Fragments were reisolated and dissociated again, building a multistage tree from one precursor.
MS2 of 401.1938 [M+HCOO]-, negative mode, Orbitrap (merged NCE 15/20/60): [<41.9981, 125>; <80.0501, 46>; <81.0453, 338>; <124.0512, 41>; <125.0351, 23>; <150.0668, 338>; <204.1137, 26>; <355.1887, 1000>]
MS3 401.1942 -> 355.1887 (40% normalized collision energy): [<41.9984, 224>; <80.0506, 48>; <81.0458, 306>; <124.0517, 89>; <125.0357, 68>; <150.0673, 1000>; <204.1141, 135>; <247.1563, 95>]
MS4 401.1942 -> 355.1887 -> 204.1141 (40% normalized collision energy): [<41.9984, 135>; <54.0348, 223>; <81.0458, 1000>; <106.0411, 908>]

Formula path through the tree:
C19H25N6O4- -(CH2O2)-> C18H23N6O2- -(C7H9N3O)-> C11H14N3O-
{"formula": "C18H24N6O2", "smiles": "Cc1cn[nH]c1C(=O)N1CCN(C(=O)c2[nH]ncc2C)C2CCCCC21"}
